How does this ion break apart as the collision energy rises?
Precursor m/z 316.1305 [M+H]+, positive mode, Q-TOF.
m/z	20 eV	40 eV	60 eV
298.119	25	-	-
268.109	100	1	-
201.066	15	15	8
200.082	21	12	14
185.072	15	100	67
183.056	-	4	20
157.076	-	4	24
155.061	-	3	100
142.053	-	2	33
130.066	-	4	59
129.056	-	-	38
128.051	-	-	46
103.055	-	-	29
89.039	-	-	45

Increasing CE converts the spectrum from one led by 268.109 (C15H14N3O2+) to one led by 155.061 (C10H7N2+).
Fragments: 298.119 C16H16N3O3+; 268.109 C15H14N3O2+; 201.066 C11H9N2O2+; 200.082 C11H10N3O+; 185.072 C11H9N2O+; 183.056 C11H7N2O+; 157.076 C10H9N2+; 155.061 C10H7N2+
Formula: C16H17N3O4
Smiles: O=C(O)c1ccn(-c2cccc(CNC(=O)C3CCOC3)c2)n1
Name: 1-(3-{[(oxolan-3-yl)formamido]methyl}phenyl)-1H-pyrazole-3-carboxylic acid
